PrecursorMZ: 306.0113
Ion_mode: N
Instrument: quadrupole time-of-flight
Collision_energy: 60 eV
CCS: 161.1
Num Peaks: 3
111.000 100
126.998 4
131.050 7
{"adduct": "[M-H]-", "neutral_mass": "307.0182", "formula": "C13H10ClN3O2S", "fragments": "111.000 C6H4Cl-", "smiles": "O=S(=O)(Nc1nc2ccccc2[nH]1)c1cccc(Cl)c1"}
